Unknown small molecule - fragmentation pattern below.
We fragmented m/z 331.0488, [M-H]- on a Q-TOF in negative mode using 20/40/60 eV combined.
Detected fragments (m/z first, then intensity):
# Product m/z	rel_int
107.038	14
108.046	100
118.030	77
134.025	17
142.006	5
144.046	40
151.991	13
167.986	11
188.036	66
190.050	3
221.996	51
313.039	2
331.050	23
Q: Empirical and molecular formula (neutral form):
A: C16H13ClN2O4
Q: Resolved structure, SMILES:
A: O=C(CC1Oc2ccccc2NC1=O)Nc1ccc(O)c(Cl)c1
